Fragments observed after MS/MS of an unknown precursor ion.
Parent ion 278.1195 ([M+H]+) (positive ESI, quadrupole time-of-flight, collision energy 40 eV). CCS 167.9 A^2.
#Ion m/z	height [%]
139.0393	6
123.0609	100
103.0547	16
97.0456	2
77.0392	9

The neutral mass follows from [M+H]+ as 278.1195 - 1.0073 = 277.1122 Da.
Accurate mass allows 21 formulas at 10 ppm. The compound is C15H16FNO3 (+2.9 ppm, 8 rings plus double bonds).
Product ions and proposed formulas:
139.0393 C7H7O3+, loss of C8H10FN
123.0609 C8H8F+, loss of C7H9NO3
103.0547 C8H7+, loss of C7H10FNO3
Matched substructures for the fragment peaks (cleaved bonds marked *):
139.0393 *C(=O)c1oc(CO)cc1C
123.0609 *Cc1ccc(C)c(F)c1
103.0547 *Cc1ccc(C)c(*)c1
Output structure OCc1cc(C)c(C(=O)NCc2ccc(C)c(F)c2)o1, formula C15H16FNO3.
